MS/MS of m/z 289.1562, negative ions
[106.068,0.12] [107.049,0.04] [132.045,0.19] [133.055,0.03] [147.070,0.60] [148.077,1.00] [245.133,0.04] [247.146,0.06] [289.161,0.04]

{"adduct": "[M-H]-", "neutral_mass": "290.1630", "formula": "C16H22N2O3", "fragments": "247.146 C14H19N2O2-; 245.133 C14H17N2O2-; 148.077 C9H10NO-; 147.070 C9H9NO-; 106.068 C7H8N-", "smiles": "CC(=O)Nc1ccc(CC(=O)NC2CCC(O)CC2)cc1", "instrument": "Bruker timsTOF Pro 2", "collision_energy": "40 eV", "ccs": "169.3"}
